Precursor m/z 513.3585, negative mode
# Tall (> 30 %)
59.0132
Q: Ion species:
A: [M-H]-
Q: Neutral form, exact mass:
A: 514.3658
Q: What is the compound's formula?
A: C32H50O5
Q: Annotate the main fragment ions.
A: 59.0132 C2H3O2-
Q: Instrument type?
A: Orbitrap ID-X
Q: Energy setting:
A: NCE 20%
